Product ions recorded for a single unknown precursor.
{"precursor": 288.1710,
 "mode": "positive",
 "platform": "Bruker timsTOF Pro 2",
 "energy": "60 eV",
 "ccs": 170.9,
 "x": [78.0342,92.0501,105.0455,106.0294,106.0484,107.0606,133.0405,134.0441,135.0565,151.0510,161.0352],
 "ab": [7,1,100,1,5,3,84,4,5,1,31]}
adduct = [M+H]+
formula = C16H21N3O2
smiles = CCC1CCC(C)N(C(=O)c2ccc3[nH]c(=O)[nH]c3c2)C1
